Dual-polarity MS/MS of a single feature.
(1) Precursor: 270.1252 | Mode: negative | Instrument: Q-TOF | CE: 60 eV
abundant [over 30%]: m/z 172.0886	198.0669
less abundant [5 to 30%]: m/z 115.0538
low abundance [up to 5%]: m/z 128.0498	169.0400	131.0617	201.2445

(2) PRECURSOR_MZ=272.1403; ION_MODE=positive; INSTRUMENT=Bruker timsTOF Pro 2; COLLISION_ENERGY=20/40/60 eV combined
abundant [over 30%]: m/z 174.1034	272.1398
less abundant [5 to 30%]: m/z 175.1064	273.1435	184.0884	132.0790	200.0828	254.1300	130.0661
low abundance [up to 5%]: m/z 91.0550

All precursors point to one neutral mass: 271.1325 from 270.1252 as [M-H]-; 271.1330 from 272.1403 as [M+H]+.
Which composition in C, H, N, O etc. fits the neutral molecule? C15H17N3O2. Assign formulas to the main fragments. from the [M-H]- precursor, 198.0669 C11H8N3O-; 172.0886 C10H10N3-. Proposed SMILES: Cc1ccccc1-c1cc(NC(=O)C2CCCO2)[nH]n1.
